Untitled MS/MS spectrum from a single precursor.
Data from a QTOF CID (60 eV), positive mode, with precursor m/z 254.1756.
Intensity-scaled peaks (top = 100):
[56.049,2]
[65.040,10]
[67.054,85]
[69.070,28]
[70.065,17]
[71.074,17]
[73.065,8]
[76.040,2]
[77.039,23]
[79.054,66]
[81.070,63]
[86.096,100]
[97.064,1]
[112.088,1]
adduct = [M+H]+
formula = C14H23NO3
smiles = COC(=O)C(NC(=O)CC1C=CCC1)C(C)(C)C
